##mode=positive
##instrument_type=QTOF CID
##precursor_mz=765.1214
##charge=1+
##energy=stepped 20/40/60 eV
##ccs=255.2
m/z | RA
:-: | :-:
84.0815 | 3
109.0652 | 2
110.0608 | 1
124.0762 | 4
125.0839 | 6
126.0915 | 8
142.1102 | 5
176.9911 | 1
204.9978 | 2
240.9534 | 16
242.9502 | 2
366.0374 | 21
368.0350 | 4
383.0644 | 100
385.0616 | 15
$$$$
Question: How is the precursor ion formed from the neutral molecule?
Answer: [2M+H]+
Question: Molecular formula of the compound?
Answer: C14H17ClF2N2O4S
Question: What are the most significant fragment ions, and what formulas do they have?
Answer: 366.0374 C14H15ClF2NO4S+; 142.1102 C7H14N2O+; 126.0915 C7H12NO+; 124.0762 C7H10NO+; 84.0815 C5H10N+
Question: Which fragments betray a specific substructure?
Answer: 84.0815 = tetrahydropyridinium (piperidine type)
Question: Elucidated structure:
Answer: CC1(C)NC(=O)CCC1NS(=O)(=O)c1ccc(OC(F)F)c(Cl)c1
